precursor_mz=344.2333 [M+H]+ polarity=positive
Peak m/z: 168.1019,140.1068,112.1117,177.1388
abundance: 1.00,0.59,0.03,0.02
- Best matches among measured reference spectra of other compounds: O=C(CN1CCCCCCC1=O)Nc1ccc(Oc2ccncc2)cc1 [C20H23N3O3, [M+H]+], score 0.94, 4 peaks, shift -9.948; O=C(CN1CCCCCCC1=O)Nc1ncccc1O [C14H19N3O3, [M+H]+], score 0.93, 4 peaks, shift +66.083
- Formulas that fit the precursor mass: C20H29N3O2 (+0.1 ppm), C12H31ClFN7O (-0.7 ppm), C17H30FN3O3 (-3.2 ppm); 12 CHNOPSFCl formulas within 5 ppm
- So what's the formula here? C20H29N3O2
- Precursor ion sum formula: C20H30N3O2+
- In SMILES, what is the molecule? O=C1CCCCCCN1CC(=O)N1CCCCCC1c1ccncc1
- Instrument: Orbitrap ID-X
- CE: NCE 30
